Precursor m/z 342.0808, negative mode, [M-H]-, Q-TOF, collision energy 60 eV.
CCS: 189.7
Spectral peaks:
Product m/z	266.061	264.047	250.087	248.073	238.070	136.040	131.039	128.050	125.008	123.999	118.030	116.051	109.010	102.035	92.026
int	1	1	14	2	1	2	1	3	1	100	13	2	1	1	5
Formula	C18H17NO4S
Smiles	CS(=O)c1ccc(C(=O)N2Cc3ccccc3CC2C(=O)O)cc1
Name	2-(4-methanesulfinylbenzoyl)-1,2,3,4-tetrahydroisoquinoline-3-carboxylic acid
